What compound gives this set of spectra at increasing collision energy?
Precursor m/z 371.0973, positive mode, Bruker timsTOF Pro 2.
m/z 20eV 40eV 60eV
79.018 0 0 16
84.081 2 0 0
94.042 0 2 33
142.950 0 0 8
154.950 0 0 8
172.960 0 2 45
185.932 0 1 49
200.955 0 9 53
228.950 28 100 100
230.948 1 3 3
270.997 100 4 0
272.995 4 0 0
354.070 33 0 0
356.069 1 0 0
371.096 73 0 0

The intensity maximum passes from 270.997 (C11H12BrO3+) at low energy to 228.950 (C8H6BrO3+) at high energy.
{"adduct": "[M+H]+", "fragments": "354.070 C16H21BrNO3+, 270.997 C11H12BrO3+, 228.950 C8H6BrO3+, 200.955 C7H6BrO2+, 172.960 C6H6BrO+, 94.042 C6H6O+, 79.018 C5H3O+", "formula": "C16H23BrN2O3", "smiles": "CCCOc1c(Br)cc(C(=O)N2CCCC(N)C2)cc1OC", "name": "1-(3-bromo-5-methoxy-4-propoxybenzoyl)piperidin-3-amine"}
